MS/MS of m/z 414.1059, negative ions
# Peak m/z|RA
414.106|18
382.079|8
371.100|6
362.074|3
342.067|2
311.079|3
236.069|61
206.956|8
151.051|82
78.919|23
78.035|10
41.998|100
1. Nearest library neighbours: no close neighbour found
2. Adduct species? [M-H]-
3. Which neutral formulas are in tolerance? C14H22ClN9S2 (+0.9 ppm), C21H16F3N3O3 (-2.9 ppm), C16H22N3O8P (-3.1 ppm); 100 CHNOPSFCl formulas within 5 ppm
4. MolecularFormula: C21H16F3N3O3
5. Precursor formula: C21H15F3N3O3-
6. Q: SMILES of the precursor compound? COc1ccncc1C(=O)NC(=O)Nc1ccc(-c2ccccc2)c(C(F)(F)F)c1
7. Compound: S1P1 Agonist III
8. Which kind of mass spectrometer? Orbitrap ID-X, MSn scans merged into one pseudo-MS2
9. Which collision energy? stepped or merged NCE 15/20/40/60
